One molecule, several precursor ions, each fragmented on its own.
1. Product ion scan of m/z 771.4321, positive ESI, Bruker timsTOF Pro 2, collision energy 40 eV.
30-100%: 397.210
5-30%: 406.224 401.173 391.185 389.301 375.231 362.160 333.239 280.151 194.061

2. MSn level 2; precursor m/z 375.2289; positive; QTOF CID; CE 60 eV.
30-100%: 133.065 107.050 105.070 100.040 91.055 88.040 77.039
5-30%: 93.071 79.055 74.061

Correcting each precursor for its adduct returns 374.2214 from 771.4321 as [2M+Na]+, 374.2216 from 375.2289 as [M+H]+.
Molecular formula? C21H30N2O4
Peak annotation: from the [2M+Na]+ precursor, 397.210 C21H30N2NaO4+
Give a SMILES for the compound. CCOc1ccc(C2CC2NC(=O)N2CCOC3(CCOCC3)CC2)cc1
Structure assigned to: N-[(1R,2S)-2-(4-ethoxyphenyl)cyclopropyl]-3,7-dioxa-10-azaspiro[5.6]dodecane-10-carboxamide
